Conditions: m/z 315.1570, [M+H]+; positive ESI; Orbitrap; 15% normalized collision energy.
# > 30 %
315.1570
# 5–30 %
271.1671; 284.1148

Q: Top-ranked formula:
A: C15H18N6O2
Q: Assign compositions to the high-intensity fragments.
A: 284.1148 C14H14N5O2+, 271.1671 C14H19N6+
Q: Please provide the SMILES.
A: Cn1c(=O)cc(N2CC3CN(c4ccncn4)CC3C2)[nH]c1=O
